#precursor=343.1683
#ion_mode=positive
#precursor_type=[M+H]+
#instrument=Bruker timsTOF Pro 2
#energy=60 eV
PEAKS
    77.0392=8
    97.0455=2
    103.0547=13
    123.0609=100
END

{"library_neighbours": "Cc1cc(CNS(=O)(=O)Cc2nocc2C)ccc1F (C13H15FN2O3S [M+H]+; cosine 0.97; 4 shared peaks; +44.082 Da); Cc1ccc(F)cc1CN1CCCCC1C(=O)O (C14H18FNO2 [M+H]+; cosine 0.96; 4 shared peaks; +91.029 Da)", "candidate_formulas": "C17H19FN6O (+1.7 ppm), C13H24F2N2O6 (+2.3 ppm), C16H29ClF2OS (+4.2 ppm), C18H24F2O4 (-9.5 ppm); 54 CHNOPSFCl formulas within 10 ppm", "formula": "C17H19FN6O", "fragments": "123.0609 C8H8F+; 103.0547 C8H7+", "smiles": "Cc1cc(F)ccc1CN(C)C(=O)CCn1cnc2c(N)ncnc21"}
